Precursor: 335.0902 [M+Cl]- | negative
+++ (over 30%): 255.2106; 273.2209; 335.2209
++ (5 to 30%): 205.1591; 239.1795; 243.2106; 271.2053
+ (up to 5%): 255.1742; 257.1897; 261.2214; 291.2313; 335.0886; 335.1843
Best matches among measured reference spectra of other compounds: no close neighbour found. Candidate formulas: C14H20O7 (-0.3 ppm), C9H17N8O2P (-1.4 ppm), C15H24O2S2 (-3.2 ppm), C12H26Cl2N2S (+4.7 ppm), C15H16N4O3 (-4.8 ppm); 21 CHNOPSFCl formulas within 5 ppm. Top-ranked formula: C14H20O7. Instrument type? Orbitrap ID-X, MSn scans merged into one pseudo-MS2. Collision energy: NCE 20/30/40/60 merged.
